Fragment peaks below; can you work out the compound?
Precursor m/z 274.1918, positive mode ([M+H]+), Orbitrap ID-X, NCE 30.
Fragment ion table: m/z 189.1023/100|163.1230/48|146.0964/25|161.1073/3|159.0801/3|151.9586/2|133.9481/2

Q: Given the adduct [M+H]+, what is the neutral mass? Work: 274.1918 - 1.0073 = 273.1845 Da.
Got 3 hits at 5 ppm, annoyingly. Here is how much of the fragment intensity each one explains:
C16H23N3O +1.5 ppm, 96%
C13H24FN3O2 -2.7 ppm, 2%
C14H28NO2P -4.5 ppm, 0%
With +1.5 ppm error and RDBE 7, C16H23N3O fits the fragments better than the alternatives.
Major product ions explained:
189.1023 C11H13N2O+, loss of C5H11N
163.1230 C10H15N2+, loss of C6H9NO
161.1073 C10H13N2+, loss of C6H11NO
146.0964 C10H12N+, loss of C6H12N2O
Pieces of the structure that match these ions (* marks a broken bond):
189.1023 *C(=O)N1CCC(c2ccccn2)CC1
163.1230 *N1CCC(c2ccccn2)CC1
161.1073 *N1CCC(c2ccccn2)CC1
146.0964 *CCC(CC*)c1ccccn1
Correct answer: c1cccnc1C1CCN(C(=O)NC2CCCC2)CC1 with formula C16H23N3O
